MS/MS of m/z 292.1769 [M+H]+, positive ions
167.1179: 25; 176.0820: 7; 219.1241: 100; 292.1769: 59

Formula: C14H21N5O2
Smiles: CN(C)C(=O)CN1CCC(NC(=O)c2ccnnc2)CC1
Instrument: Orbitrap ID-X
Collision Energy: NCE 20%
